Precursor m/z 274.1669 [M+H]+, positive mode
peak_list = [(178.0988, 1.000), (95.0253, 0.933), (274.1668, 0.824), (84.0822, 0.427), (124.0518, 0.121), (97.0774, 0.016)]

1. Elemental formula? C14H19N5O
2. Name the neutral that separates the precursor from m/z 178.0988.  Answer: C5H8N2
3. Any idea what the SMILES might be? Cc1cc(C)n(C2CCCN(C(=O)c3cc[nH]n3)C2)n1
4. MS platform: Bruker timsTOF Pro 2
5. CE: 20/40/60 eV combined
6. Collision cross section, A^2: 159.4
